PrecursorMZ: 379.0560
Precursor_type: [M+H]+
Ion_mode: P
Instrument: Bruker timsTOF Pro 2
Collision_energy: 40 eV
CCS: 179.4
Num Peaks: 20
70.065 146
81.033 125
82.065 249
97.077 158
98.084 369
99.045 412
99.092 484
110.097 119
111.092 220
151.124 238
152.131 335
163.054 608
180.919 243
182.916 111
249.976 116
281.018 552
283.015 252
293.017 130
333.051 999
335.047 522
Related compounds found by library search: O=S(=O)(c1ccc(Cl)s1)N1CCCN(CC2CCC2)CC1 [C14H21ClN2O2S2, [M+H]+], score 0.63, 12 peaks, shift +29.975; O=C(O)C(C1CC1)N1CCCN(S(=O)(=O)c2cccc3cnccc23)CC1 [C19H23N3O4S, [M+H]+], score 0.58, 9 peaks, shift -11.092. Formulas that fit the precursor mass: C14H19ClN2O4S2 (+3.3 ppm), C28H10S (-4.2 ppm), C10H17F2N2O7PS (+6.6 ppm); 193 CHNOPSFCl formulas within 10 ppm. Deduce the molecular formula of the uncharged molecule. C14H19ClN2O4S2. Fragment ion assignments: 333.051 C13H18ClN2O2S2+; 281.018 C9H14ClN2O2S2+; 99.092 C5H11N2+; 99.045 C5H7O2+; 98.084 C5H10N2+. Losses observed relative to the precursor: CH2O2 (formic acid (or H2O + CO)) to 333.051. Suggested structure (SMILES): O=C(O)C(C1CC1)N1CCCN(S(=O)(=O)c2ccc(Cl)s2)CC1.
